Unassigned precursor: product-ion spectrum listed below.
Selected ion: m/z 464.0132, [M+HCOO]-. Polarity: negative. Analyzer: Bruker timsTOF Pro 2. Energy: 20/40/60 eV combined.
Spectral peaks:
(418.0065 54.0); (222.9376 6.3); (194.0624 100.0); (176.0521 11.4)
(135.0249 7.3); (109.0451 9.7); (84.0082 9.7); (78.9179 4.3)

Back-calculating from [M+HCOO]-, 464.0132 - 44.9982 yields a neutral mass of 419.0150 Da.
Elemental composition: C17H14BrF4NO2, +1.4 ppm, RDBE 9.
Assigned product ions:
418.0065 C17H13BrF4NO2-, loss of formic acid from the adduct (CH2O2)
222.9376 C7H3BrF3-, loss of C11H12FNO4
194.0624 C10H9FNO2-, loss of C8H6BrF3O2
176.0521 C10H7FNO-, loss of C8H8BrF3O3
135.0249 C8H4FO-, loss of C10H11BrF3NO3
109.0451 C7H6F-, loss of C11H9BrF3NO4
84.0082 C3H2NO2-, loss of C15H13BrF4O2
78.9179 Br-, loss of C18H15F4NO4; bromide
Interpreted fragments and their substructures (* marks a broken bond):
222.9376 *c1ccc(Br)cc1C(F)(F)F
194.0624 *C(CO)NC(=O)Cc1ccc(F)cc1
176.0521 *CC(*)NC(=O)Cc1ccc(F)cc1
135.0249 *C(=O)Cc1ccc(F)cc1
Confirmed: O=C(Cc1ccc(F)cc1)NC(CO)c1ccc(Br)cc1C(F)(F)F (C17H14BrF4NO2).
